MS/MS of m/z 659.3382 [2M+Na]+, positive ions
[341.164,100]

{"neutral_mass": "318.1744", "formula": "C18H23FN2O2", "fragments": "341.164 C18H23FN2NaO2+", "instrument": "Bruker timsTOF Pro 2", "collision_energy": "60 eV", "ccs": "255.8"}
